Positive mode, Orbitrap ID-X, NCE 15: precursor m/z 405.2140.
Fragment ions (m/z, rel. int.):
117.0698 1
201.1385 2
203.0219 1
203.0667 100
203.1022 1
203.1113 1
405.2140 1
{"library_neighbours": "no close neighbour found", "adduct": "[M+H]+", "candidate_formulas": "C26H26F2N2 (+0.8 ppm), C16H24F4N8 (+1.8 ppm), C18H36ClF2O3P (+2.1 ppm), C18H33N2O6P (-2.2 ppm), C14H29N8O4P (+4.4 ppm); 45 CHNOPSFCl formulas within 5 ppm", "formula": "C26H26F2N2", "fragments": "203.0667 C13H9F2+", "class": "Benzenoids > Benzene and substituted derivatives > Diphenylmethanes", "groups": "tertiary amine; benzene ring; piperazine; aryl fluoride", "smiles": "Fc1ccc(C(c2ccc(F)cc2)N2CCN(CC=Cc3ccccc3)CC2)cc1", "name": "flunarizine"}
